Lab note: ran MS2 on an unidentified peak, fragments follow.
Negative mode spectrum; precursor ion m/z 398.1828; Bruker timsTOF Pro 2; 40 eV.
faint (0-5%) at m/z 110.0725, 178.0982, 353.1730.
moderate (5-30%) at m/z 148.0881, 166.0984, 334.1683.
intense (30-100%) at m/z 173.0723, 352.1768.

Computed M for [M+HCOO]-: 398.1828 - 44.9982 = 353.1846
10 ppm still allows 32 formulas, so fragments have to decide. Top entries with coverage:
C19H23N5O2 -1.6 ppm, 100%
C16H24FN5O3 -4.9 ppm, 100%
C17H22F3N5 +5.3 ppm, 100%
C17H28N3O3P -6.3 ppm, 100%
C18H28ClN3O2 -6.8 ppm, 100%
Fragment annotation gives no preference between C19H23N5O2 and C17H22F3N5; C19H23N5O2 is the formula (-1.6 ppm, RDBE 11).
My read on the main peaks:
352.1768 C19H22N5O2-, loss of formic acid from the adduct (CH2O2)
334.1683 C19H20N5O-, loss of CH4O3
173.0723 C10H9N2O-, loss of C10H15N3O3
166.0984 C8H12N3O-, loss of C12H12N2O3
148.0881 C8H10N3-, loss of C12H14N2O4
Structural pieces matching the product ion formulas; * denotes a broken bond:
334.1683 *C1CC(c2nncn2C)CC1CNC(=O)c1ccc2ccn(C)c2c1
173.0723 *NC(=O)c1ccc2ccn(C)c2c1
166.0984 *C1CC(c2nncn2C)CC1O
148.0881 *C1CC(c2nncn2C)CC1*
Hence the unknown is Cn1cnnc1C1CC(O)C(CNC(=O)c2ccc3ccn(C)c3c2)C1, corresponding to C19H23N5O2.
